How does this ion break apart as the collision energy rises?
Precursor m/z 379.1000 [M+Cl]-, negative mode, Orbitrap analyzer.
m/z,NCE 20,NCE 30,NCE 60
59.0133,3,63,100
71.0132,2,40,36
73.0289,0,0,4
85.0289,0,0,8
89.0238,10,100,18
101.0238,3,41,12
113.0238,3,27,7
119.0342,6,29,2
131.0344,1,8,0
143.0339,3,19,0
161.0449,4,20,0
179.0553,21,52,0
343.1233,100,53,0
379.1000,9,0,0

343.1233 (C12H23O11-) rules the low-energy spectrum, and 59.0133 (C2H3O2-) rules the high-energy one.
{"fragments": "343.1233 C12H23O11-, 179.0553 C6H11O6-, 161.0449 C6H9O5-, 143.0339 C6H7O4-, 119.0342 C4H7O4-, 113.0238 C5H5O3-, 101.0238 C4H5O3-, 89.0238 C3H5O3-", "formula": "C12H24O11", "class": "Fatty Acyls / Fatty acyl glycosides", "smiles": "OCC(O)C(O)C(OC1OC(CO)C(O)C(O)C1O)C(O)CO", "reported_from": "Helianthus annuus"}
